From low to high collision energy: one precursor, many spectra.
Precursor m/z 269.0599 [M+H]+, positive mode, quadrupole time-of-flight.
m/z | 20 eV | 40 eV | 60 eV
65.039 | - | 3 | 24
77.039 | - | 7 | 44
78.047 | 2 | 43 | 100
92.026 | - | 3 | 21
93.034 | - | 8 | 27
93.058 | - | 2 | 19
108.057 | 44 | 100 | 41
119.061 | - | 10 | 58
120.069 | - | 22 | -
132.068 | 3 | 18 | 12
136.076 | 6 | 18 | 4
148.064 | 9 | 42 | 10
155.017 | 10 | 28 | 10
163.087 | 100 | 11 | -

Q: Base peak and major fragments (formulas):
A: 155.017 C7H7O2S+, 108.057 C7H8O+, 93.034 C6H5O+, 92.026 C6H4O+, 78.047 C6H6+, 77.039 C6H5+, 65.039 C5H5+
Q: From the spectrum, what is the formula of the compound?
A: C11H12N2O4S
Q: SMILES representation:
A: c1(CS(=O)(=O)c2ccc(OC)cc2)noc(C)n1
